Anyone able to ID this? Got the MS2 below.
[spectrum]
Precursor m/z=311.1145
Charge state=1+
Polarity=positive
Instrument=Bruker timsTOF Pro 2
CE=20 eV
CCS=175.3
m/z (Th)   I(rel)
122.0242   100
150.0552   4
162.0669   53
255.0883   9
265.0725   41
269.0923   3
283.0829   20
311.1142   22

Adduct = [M+H]+
Neutral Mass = 310.1066
Precursor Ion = C16H15N4O3+
Neutral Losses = C2H6O (ethanol) to 265.0725
Formula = C16H14N4O3
Groups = amide, benzene ring, pyridine
Smiles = C(=O)(Nc1ccc(-c2nnco2)cc1)c1cccnc1OCC
